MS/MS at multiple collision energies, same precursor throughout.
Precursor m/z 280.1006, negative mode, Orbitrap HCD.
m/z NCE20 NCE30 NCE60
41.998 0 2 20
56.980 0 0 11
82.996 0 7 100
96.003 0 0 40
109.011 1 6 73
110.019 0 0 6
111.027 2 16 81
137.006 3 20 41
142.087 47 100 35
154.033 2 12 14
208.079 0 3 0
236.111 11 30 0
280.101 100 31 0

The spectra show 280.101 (C14H18NO3S-) as the strongest signal at low energy, with 82.996 (C4H3S-) taking its place at high energy.
adduct	[M-H]-
fragments	236.111 C13H18NOS-; 154.033 C7H8NOS-; 142.087 C7H12NO2-; 137.006 C7H5OS-; 111.027 C6H7S-; 109.011 C6H5S-; 96.003 C5H4S-; 82.996 C4H3S-
formula	C14H19NO3S
smiles	O=C(O)CC1CCN(C(=O)CCc2ccsc2)CC1
